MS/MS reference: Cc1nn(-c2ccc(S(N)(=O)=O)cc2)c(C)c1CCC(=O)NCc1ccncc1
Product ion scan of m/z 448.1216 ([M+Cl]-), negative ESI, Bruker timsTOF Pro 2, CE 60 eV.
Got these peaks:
248.050, 100 "C11H10N3O2S-"; 221.037, 80; 262.065, 75; 149.073, 40; 412.149, 32 "C20H22N5O3S-"; 131.062, 26 "C8H7N2-"; 173.109, 23; 79.982, 23 "H2NO2S-"
